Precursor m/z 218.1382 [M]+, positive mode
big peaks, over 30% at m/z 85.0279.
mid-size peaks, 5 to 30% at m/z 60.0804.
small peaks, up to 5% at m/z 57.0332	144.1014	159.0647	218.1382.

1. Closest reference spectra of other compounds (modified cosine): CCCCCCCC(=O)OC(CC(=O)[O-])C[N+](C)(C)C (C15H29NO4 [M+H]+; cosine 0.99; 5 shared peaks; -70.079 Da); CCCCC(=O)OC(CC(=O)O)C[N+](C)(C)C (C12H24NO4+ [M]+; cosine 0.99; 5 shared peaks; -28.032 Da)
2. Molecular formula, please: C10H20NO4+
3. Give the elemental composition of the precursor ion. C10H20NO4+
4. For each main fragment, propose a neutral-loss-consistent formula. 159.0647 C7H11O4+; 85.0279 C4H5O2+; 60.0804 C3H10N+
5. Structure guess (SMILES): CCC(=O)OC(CC(=O)O)C[N+](C)(C)C
6. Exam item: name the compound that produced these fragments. Propionyl-L-Carnitine
7. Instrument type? Orbitrap ID-X
8. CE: NCE 30
